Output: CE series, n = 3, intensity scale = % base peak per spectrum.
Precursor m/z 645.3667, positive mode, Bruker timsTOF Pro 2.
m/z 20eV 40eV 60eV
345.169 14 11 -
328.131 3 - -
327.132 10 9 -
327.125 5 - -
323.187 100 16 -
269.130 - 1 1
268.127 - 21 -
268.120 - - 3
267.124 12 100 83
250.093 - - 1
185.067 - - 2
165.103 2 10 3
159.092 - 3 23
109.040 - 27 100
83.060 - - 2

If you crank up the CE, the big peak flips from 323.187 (C19H23N4O+) to 109.040 (C5H5N2O+).
Q: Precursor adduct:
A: [2M+H]+
Q: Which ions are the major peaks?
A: 323.187 C19H23N4O+, 267.124 C15H15N4O+, 165.103 C9H13N2O+, 159.092 C10H11N2+, 109.040 C5H5N2O+
Q: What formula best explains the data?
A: C19H22N4O
Q: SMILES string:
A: Cc1c(C(=O)NC2(c3cccc(C#N)c3)CC2)cnn1C(C)(C)C
Q: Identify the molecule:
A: 1-tert-butyl-N-[1-(3-cyanophenyl)cyclopropyl]-5-methyl-1H-pyrazole-4-carboxamide
